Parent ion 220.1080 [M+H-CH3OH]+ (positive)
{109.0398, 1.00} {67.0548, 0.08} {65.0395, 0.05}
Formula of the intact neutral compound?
C12H17N3O3
Major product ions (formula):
109.0398 C5H5N2O+; 67.0548 C5H7+; 65.0395 C5H5+
What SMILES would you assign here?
COC(=O)CC(NC(=O)c1cc(C)n[nH]1)C1CC1
What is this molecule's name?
methyl 3-cyclopropyl-3-[(3-methyl-1H-pyrazol-5-yl)formamido]propanoate
Instrument:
Bruker timsTOF Pro 2
Energy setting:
40 eV
CCS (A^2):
147.3
